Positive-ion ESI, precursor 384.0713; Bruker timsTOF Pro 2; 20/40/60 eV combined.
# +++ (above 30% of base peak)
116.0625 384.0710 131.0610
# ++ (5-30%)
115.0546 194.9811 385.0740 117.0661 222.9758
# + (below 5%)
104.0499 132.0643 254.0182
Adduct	[M+H]+
Formula	C19H18BrN3O
Smiles	CN(Cc1nc2ccccc2[nH]1)C(=O)C1(c2ccc(Br)cc2)CC1
